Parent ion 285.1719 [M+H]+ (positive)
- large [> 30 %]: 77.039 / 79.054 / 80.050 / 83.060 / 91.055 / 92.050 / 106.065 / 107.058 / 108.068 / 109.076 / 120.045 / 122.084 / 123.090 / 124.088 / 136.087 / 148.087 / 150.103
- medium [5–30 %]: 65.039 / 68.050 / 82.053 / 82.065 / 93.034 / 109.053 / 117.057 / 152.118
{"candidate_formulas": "C14H25N2O2P (-2.6 ppm), C16H20N4O (+3.2 ppm), C11H20F4N4 (+7.8 ppm), C13H24N4OS (-8.7 ppm), C13H26F2O2S (+8.7 ppm); 16 CHNOPSFCl formulas within 10 ppm", "formula": "C16H20N4O", "diagnostic_ions": "77.039 = phenyl", "smiles": "Cc1cc(N2CCN(c3ccccc3O)CC2)nc(C)n1", "instrument": "Bruker timsTOF Pro 2", "collision_energy": "60 eV", "ccs": "173.4"}
